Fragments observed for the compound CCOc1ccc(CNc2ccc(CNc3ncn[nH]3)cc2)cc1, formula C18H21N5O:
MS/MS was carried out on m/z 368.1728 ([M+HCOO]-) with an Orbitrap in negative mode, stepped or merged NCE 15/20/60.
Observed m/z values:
[44.998]=100  [82.028]=91[C2H2N4-]  [83.036]=6[C2H3N4-]  [111.067]=3  [322.167]=94[C18H20N5O-]
